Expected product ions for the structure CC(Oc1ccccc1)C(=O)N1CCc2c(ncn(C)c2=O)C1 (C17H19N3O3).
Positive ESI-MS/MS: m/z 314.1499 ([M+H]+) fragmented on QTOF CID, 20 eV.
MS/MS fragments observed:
93.0703:2[C7H9+] 121.0651:69[C8H9O+] 164.0824:90[C8H10N3O+] 166.0980:100[C8H12N3O+] 192.0767:3[C9H10N3O2+] 192.1137:23[C10H14N3O+] 220.1082:18[C11H14N3O2+] 221.1162:35 314.1508:96[C17H20N3O3+]
Collision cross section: 175.6
